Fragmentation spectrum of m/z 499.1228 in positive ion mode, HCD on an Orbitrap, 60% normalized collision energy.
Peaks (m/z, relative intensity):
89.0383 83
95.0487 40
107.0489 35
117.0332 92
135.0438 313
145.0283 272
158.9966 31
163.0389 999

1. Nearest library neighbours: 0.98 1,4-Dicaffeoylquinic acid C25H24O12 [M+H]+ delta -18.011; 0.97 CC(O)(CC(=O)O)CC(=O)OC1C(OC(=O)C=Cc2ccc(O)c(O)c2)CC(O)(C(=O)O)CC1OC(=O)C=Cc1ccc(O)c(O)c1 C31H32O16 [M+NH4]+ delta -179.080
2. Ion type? [M+H-H2O]+
3. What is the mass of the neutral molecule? 516.1268
4. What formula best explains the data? C25H24O12
5. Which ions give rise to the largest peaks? 163.0389 C9H7O3+; 145.0283 C9H5O2+; 135.0438 C8H7O2+; 117.0332 C8H5O+; 107.0489 C7H7O+; 95.0487 C6H7O+; 89.0383 C7H5+
6. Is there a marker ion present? 163.0389 = caffeoyl acylium
7. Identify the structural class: Alcohols and polyols
8. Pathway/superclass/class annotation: Shikimates and Phenylpropanoids / Phenylpropanoids (C6-C3) / Cinnamic acids and derivatives
9. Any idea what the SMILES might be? O=C(C=Cc1ccc(O)c(O)c1)OC1CC(O)(C(=O)O)CC(OC(=O)C=Cc2ccc(O)c(O)c2)C1O
10. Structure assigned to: Dicaffeoylquinic acid
